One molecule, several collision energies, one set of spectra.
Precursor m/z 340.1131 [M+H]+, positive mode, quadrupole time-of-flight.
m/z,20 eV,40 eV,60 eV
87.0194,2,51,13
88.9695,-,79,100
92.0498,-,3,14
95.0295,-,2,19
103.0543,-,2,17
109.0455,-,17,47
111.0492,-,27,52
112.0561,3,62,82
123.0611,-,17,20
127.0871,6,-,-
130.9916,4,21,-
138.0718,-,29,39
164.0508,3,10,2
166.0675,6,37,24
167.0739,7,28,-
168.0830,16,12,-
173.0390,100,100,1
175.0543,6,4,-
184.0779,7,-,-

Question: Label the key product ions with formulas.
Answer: 168.0830 C9H11FNO+, 166.0675 C9H12NS+, 138.0718 C8H9FN+, 112.0561 C6H7FN+, 109.0455 C7H6F+, 95.0295 C6H4F+, 92.0498 C6H6N+
Question: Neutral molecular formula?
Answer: C15H18FN3O3S
Question: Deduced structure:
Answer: CC(C)c1noc(CS(=O)C(C)C(=O)Nc2cccc(F)c2)n1
